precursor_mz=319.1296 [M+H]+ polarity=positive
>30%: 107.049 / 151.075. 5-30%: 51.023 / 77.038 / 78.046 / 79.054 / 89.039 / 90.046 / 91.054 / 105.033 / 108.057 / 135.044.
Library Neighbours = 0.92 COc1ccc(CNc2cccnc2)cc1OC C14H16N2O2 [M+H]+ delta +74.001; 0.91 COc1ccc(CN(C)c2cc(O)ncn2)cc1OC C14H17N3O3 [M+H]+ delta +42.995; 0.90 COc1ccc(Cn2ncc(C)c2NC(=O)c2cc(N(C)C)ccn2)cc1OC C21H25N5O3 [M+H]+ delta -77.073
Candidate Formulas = C22H16F2 (+1.0 ppm), C8H20ClFN6O4 (+1.5 ppm), C16H18N2O5 (+2.4 ppm), C13H22ClF3O3 (+4.3 ppm), C12H22F3O4P (+4.9 ppm); 28 CHNOPSFCl formulas within 5 ppm
Formula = C16H18N2O5
Smiles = COc1ccc(CNC(=O)c2cc(=O)c(OC)c[nH]2)cc1OC
Instrument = Orbitrap ID-X, MSn scans merged into one pseudo-MS2
Collision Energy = NCE 15/20/40/60 merged
